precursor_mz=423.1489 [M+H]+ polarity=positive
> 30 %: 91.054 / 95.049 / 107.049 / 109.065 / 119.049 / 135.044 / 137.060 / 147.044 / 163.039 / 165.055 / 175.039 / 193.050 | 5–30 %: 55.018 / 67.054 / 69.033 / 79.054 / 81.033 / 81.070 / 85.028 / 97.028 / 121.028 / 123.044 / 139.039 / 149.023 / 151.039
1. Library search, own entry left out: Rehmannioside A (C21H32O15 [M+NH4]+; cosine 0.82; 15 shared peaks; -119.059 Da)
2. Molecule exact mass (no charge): 422.1424
3. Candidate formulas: C17H31ClF3O2PS (-1.6 ppm), C17H26O12 (-1.9 ppm), C23H15FN8 (+3.0 ppm); 104 CHNOPSFCl formulas within 5 ppm
4. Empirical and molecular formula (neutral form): C17H26O12
5. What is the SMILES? COC(=O)C1=COC(OC2OC(CO)C(O)C(O)C2O)C2C(CO)C(O)C(O)C12
6. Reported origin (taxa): Nyctanthes arbor-tristis, Morinda coreia
7. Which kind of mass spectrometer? Orbitrap ID-X
8. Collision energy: NCE 60%
